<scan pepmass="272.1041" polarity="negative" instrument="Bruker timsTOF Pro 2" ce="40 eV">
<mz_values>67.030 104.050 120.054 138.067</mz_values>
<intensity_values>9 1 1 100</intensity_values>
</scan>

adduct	[M-H]-
neutral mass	273.1113
precursor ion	C14H14N3O3-
fragments	138.067 C6H8N3O-, 67.030 C3H3N2-
formula	C14H15N3O3
rdbe	9
groups	carboxylic acid, amide, benzene ring, pyrazole
smiles	OC(=O)c1ccc(CNC(=O)C(C)n2cccn2)cc1
